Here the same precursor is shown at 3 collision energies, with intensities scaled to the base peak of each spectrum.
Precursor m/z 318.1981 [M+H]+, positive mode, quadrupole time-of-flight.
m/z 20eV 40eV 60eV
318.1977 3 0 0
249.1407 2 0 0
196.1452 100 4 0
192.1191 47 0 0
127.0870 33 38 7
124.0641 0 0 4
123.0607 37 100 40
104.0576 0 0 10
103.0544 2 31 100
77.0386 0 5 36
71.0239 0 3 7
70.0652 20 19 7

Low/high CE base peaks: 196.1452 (C10H18N3O+) / 103.0544 (C8H7+).
What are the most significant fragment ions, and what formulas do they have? 196.1452 C10H18N3O+, 192.1191 C12H15FN+, 127.0870 C6H11N2O+, 123.0607 C8H8F+, 103.0544 C8H7+, 77.0386 C6H5+, 70.0652 C4H8N+
Q: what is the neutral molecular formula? C18H24FN3O
SMILES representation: CC(c1ccccc1F)N(Cc1nnc(C(C)(C)C)o1)C1CC1
